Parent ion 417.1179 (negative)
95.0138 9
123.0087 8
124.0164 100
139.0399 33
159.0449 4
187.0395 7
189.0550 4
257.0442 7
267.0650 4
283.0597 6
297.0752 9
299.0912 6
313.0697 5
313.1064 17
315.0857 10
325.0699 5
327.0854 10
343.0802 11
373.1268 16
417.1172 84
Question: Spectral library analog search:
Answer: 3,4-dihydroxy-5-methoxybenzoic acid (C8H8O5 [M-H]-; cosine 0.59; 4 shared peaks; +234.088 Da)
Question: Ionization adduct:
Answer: [M-H]-
Question: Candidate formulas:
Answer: C18H22N6O2S2 (+1.5 ppm), C11H20F2N6O9 (-1.9 ppm), C21H22O9 (-2.9 ppm); 106 CHNOPSFCl formulas within 5 ppm
Question: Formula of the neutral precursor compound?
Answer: C21H22O9
Question: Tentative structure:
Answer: COc1cc(C2c3cc4c(c(O)c3CC(CO)C2C(=O)O)OCO4)cc(OC)c1O
Question: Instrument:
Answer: Orbitrap ID-X, MSn scans merged into one pseudo-MS2
Question: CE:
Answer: NCE 20/40/45/60 merged
